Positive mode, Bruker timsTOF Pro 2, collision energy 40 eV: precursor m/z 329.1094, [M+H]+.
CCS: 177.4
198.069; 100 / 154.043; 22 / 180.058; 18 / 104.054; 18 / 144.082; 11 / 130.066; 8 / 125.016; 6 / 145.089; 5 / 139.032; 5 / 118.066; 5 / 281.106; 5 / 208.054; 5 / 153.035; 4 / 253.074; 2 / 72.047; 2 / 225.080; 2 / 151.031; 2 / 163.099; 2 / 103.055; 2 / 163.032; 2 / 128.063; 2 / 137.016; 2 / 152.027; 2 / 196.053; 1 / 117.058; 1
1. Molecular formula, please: C15H21ClN2O2S
2. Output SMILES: CSCCC(N)C(=O)N1CCOC(c2ccccc2Cl)C1
